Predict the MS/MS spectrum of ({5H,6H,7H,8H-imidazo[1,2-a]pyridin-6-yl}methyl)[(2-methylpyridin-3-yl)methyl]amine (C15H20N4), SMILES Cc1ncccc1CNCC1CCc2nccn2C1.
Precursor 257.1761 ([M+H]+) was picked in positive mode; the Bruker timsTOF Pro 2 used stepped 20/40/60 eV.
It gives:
77.0390 (12, C6H5+), 78.0334 (5, C5H4N+), 79.0543 (10, C6H7+), 106.0655 (92, C7H8N+), 121.0761 (12, C7H9N2+), 123.0930 (4, C7H11N2+), 152.1187 (11, C8H14N3+), 257.1767 (100, C15H21N4+)
